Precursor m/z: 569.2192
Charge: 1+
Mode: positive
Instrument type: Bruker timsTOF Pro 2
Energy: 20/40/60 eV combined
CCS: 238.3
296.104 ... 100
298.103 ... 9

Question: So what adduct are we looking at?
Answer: [2M+Na]+
Question: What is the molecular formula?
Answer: C11H19N3O3S
